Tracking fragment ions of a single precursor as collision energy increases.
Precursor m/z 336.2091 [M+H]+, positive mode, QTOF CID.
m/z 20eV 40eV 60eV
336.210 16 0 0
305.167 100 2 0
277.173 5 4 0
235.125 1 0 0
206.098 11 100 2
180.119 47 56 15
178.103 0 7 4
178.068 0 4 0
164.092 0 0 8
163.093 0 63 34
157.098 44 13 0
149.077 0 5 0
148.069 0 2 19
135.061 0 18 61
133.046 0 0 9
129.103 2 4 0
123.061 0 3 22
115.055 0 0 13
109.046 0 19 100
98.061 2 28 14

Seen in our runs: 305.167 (C17H22FN2O2+) tops the low-energy scan, 109.046 (C7H6F+) tops the high-energy scan.
For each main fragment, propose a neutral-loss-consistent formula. 305.167 C17H22FN2O2+; 206.098 C12H13FNO+; 180.119 C11H15FN+; 163.093 C11H12F+; 157.098 C7H13N2O2+; 148.069 C10H9F+; 135.061 C9H8F+; 123.061 C8H8F+
MolecularFormula: C18H26FN3O2
Structure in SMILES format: CNC(=O)C(C)(C)CNC(=O)N1CCC(c2cccc(F)c2)CC1
